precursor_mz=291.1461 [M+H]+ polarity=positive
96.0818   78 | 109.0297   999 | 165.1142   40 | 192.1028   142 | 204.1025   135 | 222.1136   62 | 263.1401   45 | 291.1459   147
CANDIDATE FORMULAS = C11H19FN4O4 (-0.7 ppm), C14H18N4O3 (+3.2 ppm), C13H22O7 (+7.8 ppm); 19 CHNOPSFCl formulas within 10 ppm
FORMULA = C14H18N4O3
PRECURSOR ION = C14H19N4O3+
FRAGMENTS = 204.1025 C12H14NO2+, 192.1028 C11H14NO2+, 109.0297 C6H5O2+
SMILES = c1(C)cc(C(=O)N2CCCC(O)(Cn3ccnn3)C2)co1
NAME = 1-(5-methylfuran-3-carbonyl)-3-[(1H-1,2,3-triazol-1-yl)methyl]piperidin-3-ol
INSTRUMENT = Bruker timsTOF Pro 2
COLLISION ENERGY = 20 eV
CCS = 164.6
